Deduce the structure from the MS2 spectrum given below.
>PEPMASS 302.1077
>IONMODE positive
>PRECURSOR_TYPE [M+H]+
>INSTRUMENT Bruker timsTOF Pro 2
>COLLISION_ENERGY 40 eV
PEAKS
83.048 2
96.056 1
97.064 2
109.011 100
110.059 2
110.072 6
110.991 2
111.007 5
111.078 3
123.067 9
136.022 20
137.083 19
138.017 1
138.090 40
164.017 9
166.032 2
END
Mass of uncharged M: 301.0997. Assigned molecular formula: C14H15N5OS. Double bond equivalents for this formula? 10. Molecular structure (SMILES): Cc1nnc2n1CCN(Cc1coc(-c3cccs3)n1)C2. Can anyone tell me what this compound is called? 4-({3-methyl-5H,6H,7H,8H-[1,2,4]triazolo[4,3-a]pyrazin-7-yl}methyl)-2-(thiophen-2-yl)-1,3-oxazole.
